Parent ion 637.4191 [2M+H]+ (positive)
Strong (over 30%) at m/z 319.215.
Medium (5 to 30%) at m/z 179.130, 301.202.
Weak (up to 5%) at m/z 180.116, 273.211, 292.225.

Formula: C17H26N4O2. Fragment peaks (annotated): 319.215 C17H27N4O2+; 301.202 C17H25N4O+; 179.130 C9H15N4+. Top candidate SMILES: Cn1cnnc1C1CC(O)C(CNC(=O)C(C2CC2)C2CC2)C1. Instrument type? Bruker timsTOF Pro 2. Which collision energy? 40 eV. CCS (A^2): 253.1.
